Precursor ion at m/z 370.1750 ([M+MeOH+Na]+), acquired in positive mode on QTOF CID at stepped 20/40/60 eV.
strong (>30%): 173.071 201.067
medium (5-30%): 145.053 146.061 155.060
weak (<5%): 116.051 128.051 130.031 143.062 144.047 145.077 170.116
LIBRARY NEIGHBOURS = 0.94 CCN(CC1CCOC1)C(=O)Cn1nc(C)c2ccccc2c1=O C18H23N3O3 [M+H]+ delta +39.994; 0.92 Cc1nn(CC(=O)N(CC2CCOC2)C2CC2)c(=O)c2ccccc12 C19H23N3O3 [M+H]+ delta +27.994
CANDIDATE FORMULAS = C16H26ClNO3 (-1.8 ppm), C17H21N3O3 (+4.0 ppm), C17H21F4N (-4.6 ppm); 33 CHNOPSFCl formulas within 10 ppm
FORMULA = C17H21N3O3
SMILES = COc1ccc(C(NC(=O)Nc2nc(C)c(C)o2)C2CC2)cc1
NAME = 1-[cyclopropyl(4-methoxyphenyl)methyl]-3-(4,5-dimethyl-1,3-oxazol-2-yl)urea
